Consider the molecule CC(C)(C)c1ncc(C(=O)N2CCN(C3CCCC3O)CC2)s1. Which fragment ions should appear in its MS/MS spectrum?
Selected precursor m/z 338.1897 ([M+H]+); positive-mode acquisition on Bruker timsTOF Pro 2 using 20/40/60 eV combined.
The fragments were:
 mass/charge    intensity
=========================
      83.991          446
     140.054          450
     142.050           27
     153.140           37
     168.049          576
     211.090          114
     222.082           26
     237.106           80
     295.148           41
     320.179           42
     338.190          999
Collision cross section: 191.8
